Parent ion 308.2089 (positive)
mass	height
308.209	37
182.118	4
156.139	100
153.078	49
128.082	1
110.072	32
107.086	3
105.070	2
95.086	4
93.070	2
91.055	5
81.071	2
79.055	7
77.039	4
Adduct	[M+H]+
Formula	C15H25N5O2
Groups	methoxy; urea
Smiles	C1CCC1C1(COC)CN(C(=O)NCc2n[nH]c(CC)n2)C1
Instrument	Bruker timsTOF Pro 2
Collision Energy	20/40/60 eV combined
Ccs	179.9
